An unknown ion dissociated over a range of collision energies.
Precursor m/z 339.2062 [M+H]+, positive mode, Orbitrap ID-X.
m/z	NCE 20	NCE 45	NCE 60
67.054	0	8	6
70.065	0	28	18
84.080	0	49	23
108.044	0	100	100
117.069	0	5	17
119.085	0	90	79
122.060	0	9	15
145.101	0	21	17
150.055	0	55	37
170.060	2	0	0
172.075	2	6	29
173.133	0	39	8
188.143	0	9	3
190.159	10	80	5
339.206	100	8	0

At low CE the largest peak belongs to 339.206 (C21H27N2O2+); by high CE, 108.044 (C6H6NO+) is largest.
{"formula": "C21H26N2O2", "smiles": "C(C)c1ccc(C2CCCN(C(=O)CCc3ccc(=O)[nH]c3)C2)cc1"}
